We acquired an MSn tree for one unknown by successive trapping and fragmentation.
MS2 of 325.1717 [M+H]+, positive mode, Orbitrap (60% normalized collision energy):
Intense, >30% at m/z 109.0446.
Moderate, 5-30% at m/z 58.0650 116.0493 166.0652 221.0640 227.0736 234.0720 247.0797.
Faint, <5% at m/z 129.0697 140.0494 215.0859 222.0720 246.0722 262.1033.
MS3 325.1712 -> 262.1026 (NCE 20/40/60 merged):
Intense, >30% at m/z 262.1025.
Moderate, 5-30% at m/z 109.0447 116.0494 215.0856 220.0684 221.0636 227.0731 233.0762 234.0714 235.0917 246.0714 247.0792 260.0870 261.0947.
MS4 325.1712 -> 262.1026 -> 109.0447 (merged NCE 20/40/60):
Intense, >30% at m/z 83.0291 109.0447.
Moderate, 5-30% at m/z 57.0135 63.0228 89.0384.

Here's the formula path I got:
C20H22FN2O+ -(C2H9NO)-> C18H13FN+ -(C11H7N)-> C7H6F+
- Which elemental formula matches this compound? C20H21FN2O
- Compound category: Benzene and substituted derivatives / Phenylbutylamines
- What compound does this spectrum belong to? Escitalopram
- Write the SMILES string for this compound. CN(C)CCCC1(c2ccc(F)cc2)OCc2cc(C#N)ccc21
